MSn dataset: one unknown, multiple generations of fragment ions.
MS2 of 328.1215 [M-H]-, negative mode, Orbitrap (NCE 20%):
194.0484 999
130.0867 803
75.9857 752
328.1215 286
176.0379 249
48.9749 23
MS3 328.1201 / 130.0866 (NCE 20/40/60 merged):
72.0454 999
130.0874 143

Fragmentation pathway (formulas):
C15H22NO5S-, minus C9H10O3S gives C6H12NO2-
FORMULA	C15H23NO5S
SMILES	COc1ccc(CCS(=O)(=O)NCC2(O)CCOCC2)cc1
